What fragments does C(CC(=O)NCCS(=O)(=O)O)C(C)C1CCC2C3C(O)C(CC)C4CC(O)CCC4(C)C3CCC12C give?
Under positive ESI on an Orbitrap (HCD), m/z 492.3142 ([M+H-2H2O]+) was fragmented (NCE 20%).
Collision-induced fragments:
M/Z;intensity;label
126.0215;21;C2H8NO3S+
177.1634;12;C13H21+
189.1635;28;C14H21+
203.1792;17;C15H23+
229.1950;17;C17H25+
288.1262;12;C13H22NO4S+
367.2988;23;C26H39O+
492.3136;100;C28H46NO4S+
